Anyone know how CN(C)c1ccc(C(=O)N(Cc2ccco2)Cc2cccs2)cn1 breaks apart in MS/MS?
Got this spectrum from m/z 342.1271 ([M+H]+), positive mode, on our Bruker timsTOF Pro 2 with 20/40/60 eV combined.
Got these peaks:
94.0656 56 C6H8N+
97.0109 111 C5H5S+
121.0765 165 C7H9N2+
122.0844 361 C7H10N2+
135.0558 138 C7H7N2O+
149.0717 386 C8H9N2O+
151.0874 118 C8H11N2O+
176.0826 115 C9H10N3O+
216.1138 74 C12H14N3O+
244.1085 62 C13H14N3O2+
260.0859 69 C13H14N3OS+
342.1276 999 C18H20N3O2S+
